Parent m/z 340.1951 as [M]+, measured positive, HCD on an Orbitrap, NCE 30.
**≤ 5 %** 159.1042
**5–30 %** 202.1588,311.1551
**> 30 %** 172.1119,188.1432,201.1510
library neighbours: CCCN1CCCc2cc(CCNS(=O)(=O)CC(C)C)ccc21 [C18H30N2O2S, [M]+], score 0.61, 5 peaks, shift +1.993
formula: C21H25FN2O
groups: amide, aniline nitrogen, benzene ring, aryl fluoride
smiles: CCCN1CCCc2cc(CCNC(=O)c3ccccc3F)ccc21
